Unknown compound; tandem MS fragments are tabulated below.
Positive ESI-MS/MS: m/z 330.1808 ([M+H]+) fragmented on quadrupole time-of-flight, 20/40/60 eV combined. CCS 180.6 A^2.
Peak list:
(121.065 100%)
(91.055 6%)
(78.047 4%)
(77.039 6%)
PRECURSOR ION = C18H24N3O3+
DIAGNOSTIC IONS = 121.065 = methoxybenzyl, 91.055 = benzyl/tropylium, 77.039 = phenyl
FORMULA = C18H23N3O3
SMILES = c1cc(COCC(=O)N2CCCC(c3ccn[nH]3)C2)ccc1OC
